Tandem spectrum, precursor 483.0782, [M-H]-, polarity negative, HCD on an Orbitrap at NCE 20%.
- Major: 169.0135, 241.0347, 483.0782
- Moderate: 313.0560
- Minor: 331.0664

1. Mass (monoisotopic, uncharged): 484.0853
2. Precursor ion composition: C20H19O14-
3. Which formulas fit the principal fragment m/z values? 313.0560 C13H13O9-, 241.0347 C10H9O7-, 169.0135 C7H5O5-
4. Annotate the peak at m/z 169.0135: C7H5O5-
5. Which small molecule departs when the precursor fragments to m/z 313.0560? C7H6O5
6. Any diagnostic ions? 169.0135 = gallate
7. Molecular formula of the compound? C20H20O14
8. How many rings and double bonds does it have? 11
9. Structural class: Benzene and substituted derivatives
10. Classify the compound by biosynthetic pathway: Shikimates and Phenylpropanoids > Phenolic acids (C6-C1) > Gallotannins
11. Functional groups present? ester; phenol; alcohol; benzene ring
12. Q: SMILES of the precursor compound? O=C(OCC1OC(O)C(O)(COC(=O)c2cc(O)c(O)c(O)c2)C1O)c1cc(O)c(O)c(O)c1
13. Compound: Hamamelitannin
14. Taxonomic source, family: Hamamelidaceae
